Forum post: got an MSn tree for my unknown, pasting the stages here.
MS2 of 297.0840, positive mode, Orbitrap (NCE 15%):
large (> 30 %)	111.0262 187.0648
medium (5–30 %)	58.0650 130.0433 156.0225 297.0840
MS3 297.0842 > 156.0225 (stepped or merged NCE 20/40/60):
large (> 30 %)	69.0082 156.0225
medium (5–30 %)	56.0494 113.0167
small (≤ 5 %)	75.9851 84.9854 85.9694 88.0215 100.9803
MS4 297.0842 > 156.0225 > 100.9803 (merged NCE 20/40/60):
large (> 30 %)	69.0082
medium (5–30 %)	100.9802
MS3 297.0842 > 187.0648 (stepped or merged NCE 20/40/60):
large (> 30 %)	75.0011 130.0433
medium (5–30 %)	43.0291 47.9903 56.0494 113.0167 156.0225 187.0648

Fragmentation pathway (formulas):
C12H17N4OS2+ -(C7H11NS)-> C5H6N3OS+ -(C3H5N)-> C2HN2OS+
C12H17N4OS2+ -(C6H6S)-> C6H11N4OS+
adduct: [M+H]+
formula: C12H16N4OS2
smiles: s1cccc1C(C)N(C)C(=O)Nc1nnc(CC)s1
